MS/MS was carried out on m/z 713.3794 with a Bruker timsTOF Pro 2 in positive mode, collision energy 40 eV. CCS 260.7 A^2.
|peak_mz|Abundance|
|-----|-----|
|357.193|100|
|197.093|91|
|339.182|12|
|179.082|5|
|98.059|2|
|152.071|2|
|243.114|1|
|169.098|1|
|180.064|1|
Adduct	[2M+H]+
Formula	C19H24N4O3
Precursor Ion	C38H49N8O6+
Smiles	c1(CCC(=O)NC2CCC(=O)NC2)nc(-c2ccc(C(C)C)cc2)no1
Name	N-(6-oxopiperidin-3-yl)-3-{3-[4-(propan-2-yl)phenyl]-1,2,4-oxadiazol-5-yl}propanamide
